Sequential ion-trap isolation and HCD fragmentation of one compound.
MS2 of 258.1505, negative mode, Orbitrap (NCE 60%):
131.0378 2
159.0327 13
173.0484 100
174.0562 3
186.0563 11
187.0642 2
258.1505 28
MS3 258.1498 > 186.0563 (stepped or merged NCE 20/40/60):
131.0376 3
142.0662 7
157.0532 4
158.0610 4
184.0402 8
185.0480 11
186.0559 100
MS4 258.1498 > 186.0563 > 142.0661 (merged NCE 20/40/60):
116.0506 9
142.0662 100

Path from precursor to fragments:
C16H20NO2- -(C5H12)-> C11H8NO2- -(CO2)-> C10H8N-
Adduct	[M-H]-
Formula	C16H21NO2
Smiles	CCCCCCCc1[nH]c2ccccc2c(=O)c1O
Name	2-HEPTYL-3-HYDROXY-4-QUINOLONE
Main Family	Pseudomonadaceae
